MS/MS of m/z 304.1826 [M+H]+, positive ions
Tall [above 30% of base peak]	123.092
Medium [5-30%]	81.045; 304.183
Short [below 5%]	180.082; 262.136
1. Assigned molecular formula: C17H22FN3O
2. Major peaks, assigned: 123.092 C7H11N2+; 81.045 C4H5N2+
3. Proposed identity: 5-(4-fluorophenyl)-1-{[1-(propan-2-yl)-1H-pyrazol-5-yl]methyl}pyrrolidin-3-ol
4. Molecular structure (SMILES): OC1CC(c2ccc(F)cc2)N(Cc2ccnn2C(C)C)C1
5. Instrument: Bruker timsTOF Pro 2
6. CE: 20 eV
7. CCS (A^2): 167.9
